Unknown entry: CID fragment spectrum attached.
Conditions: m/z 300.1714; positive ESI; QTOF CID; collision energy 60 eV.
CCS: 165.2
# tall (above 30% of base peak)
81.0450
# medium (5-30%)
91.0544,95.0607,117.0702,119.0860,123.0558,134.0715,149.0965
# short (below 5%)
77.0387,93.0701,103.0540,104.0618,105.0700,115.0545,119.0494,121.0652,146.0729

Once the [M+H]+ adduct is accounted for, M = 300.1714 - 1.0073 = 299.1641 Da.
Of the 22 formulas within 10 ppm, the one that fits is C17H21N3O2 (+2.5 ppm, RDBE 9).
Fragment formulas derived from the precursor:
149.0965 C10H13O+, loss of C7H9N3O
134.0715 C7H8N3+, loss of C10H14O2
123.0558 C6H7N2O+, loss of C11H15NO
119.0860 C9H11+, loss of C8H11N3O2
117.0702 C9H9+, loss of C8H13N3O2
95.0607 C5H7N2+, loss of C12H15NO2
91.0544 C7H7+, loss of C10H15N3O2; benzyl/tropylium
81.0450 C4H5N2+, loss of C13H17NO2
Q: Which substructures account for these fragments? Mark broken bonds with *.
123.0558 *C(=O)CCc1ncc[nH]1
95.0607 *CCc1ncc[nH]1
81.0450 *Cc1ncc[nH]1
Note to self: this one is COc1ccc2c(c1)CCN(C(=O)CCc1ncc[nH]1)CC2, C17H21N3O2.
